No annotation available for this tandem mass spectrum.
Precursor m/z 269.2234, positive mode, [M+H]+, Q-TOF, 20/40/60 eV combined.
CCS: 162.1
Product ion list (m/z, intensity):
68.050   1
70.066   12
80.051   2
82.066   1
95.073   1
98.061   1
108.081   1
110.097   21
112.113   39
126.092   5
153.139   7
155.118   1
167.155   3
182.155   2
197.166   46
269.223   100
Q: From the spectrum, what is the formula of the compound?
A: C15H28N2O2
Q: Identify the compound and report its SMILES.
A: CC1(C)COC(C)CN1C1CCCN(C(C)C)C1=O
